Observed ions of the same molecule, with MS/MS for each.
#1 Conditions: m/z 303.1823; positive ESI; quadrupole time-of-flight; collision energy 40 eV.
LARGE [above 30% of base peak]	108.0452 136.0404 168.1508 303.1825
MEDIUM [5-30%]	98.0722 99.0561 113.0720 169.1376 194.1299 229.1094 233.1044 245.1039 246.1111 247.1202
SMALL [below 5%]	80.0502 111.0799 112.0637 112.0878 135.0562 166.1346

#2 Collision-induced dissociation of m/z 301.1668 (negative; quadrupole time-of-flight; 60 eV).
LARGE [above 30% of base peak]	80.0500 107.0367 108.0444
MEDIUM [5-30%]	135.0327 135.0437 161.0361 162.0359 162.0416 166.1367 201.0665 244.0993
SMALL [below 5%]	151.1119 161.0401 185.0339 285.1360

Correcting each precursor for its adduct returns 302.1750 from 303.1823 as [M+H]+; 302.1741 from 301.1668 as [M-H]-.
{"formula": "C16H22N4O2", "fragments": "from the [M-H]- precursor, 285.1360 C15H17N4O2-; 244.0993 C12H12N4O2-; 166.1367 C9H16N3-; 108.0444 C6H6NO-; 80.0500 C5H6N-", "smiles": "Cc1cc(C(=O)Nc2cc(CC(C)(C)C)nn2C)cc(O)n1"}
